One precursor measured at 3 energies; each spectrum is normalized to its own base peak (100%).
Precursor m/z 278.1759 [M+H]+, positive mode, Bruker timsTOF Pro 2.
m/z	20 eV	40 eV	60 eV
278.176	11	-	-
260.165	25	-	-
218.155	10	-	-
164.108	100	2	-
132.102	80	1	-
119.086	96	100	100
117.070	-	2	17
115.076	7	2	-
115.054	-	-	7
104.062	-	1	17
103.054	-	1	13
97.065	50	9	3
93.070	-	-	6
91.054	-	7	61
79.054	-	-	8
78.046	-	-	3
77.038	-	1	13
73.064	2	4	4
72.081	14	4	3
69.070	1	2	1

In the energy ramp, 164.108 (C10H14NO+) starts as the base peak and 119.086 (C9H11+) ends as it.
Q: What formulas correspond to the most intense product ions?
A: 260.165 C16H22NO2+; 164.108 C10H14NO+; 132.102 C6H14NO2+; 119.086 C9H11+; 117.070 C9H9+; 104.062 C8H8+; 103.054 C8H7+; 97.065 C6H9O+
Q: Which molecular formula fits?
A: C16H23NO3
Q: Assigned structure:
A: CCC(C)(CC(=O)O)NC(=O)Cc1cc(C)ccc1C
Q: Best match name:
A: 3-[2-(2,5-dimethylphenyl)acetamido]-3-methylpentanoic acid
